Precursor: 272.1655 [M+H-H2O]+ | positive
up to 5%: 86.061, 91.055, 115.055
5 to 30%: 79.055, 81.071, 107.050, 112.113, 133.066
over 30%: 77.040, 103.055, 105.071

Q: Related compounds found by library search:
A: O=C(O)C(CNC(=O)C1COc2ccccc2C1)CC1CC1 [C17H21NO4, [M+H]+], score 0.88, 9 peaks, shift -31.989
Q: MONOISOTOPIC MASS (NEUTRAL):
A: 289.1678
Q: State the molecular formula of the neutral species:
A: C17H23NO3
Q: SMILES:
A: C1CCC(O)(CN(C)C(=O)C2CCc3ccccc3O2)C1
Q: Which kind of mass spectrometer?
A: Bruker timsTOF Pro 2
Q: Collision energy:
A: 60 eV
Q: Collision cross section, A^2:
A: 169.4
